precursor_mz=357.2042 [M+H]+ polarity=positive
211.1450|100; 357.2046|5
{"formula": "C18H24N6O2", "precursor_ion": "C18H25N6O2+", "rdbe": "10", "groups": "amide; tertiary amine; benzene ring; piperidine; morpholine", "smiles": "O=C(C1CCCN(Cc2nnnn2-c2ccccc2)C1)N1CCOCC1", "instrument": "Bruker timsTOF Pro 2", "collision_energy": "20 eV", "ccs": "189.2"}
